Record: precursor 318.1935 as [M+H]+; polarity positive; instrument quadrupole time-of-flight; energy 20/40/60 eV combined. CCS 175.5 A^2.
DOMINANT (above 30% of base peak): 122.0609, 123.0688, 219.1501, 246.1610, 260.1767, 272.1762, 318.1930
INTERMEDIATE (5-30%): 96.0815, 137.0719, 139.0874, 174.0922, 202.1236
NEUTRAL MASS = 317.1852
PRECURSOR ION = C16H24N5O2+
FRAGMENTS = 219.1501 C13H19N2O+, 202.1236 C13H16NO+, 174.0922 C11H12NO+, 139.0874 C7H11N2O+, 137.0719 C7H9N2O+, 123.0688 C5H7N4+, 122.0609 C7H8NO+, 96.0815 C6H10N+
FORMULA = C16H23N5O2
RDBE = 8
GROUPS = alcohol; methoxy; secondary amine; pyridine
SMILES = COc1ccnc(CNC2CCCCC2n2cc(CO)nn2)c1
